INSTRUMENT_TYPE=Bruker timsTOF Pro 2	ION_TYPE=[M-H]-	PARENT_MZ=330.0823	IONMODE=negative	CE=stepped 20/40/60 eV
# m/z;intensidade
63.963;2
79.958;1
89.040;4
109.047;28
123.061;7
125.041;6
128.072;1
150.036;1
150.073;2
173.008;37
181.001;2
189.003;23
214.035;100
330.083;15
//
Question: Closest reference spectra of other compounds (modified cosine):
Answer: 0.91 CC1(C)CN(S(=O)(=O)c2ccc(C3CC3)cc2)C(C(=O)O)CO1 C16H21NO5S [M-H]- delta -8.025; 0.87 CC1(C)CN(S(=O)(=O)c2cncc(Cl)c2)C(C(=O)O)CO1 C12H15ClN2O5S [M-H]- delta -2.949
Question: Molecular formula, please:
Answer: C14H18FNO5S
Question: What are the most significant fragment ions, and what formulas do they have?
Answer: 214.035 C9H9FNO2S-; 173.008 C7H6FO2S-; 109.047 C7H6F-
Question: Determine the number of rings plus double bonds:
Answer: 6
Question: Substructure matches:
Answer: carboxylic acid, sulfonamide, benzene ring, morpholine, aryl fluoride
Question: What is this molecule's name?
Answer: 4-(3-fluoro-4-methylbenzenesulfonyl)-6,6-dimethylmorpholine-3-carboxylic acid
Question: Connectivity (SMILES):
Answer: Cc1ccc(S(=O)(=O)N2CC(C)(C)OCC2C(=O)O)cc1F
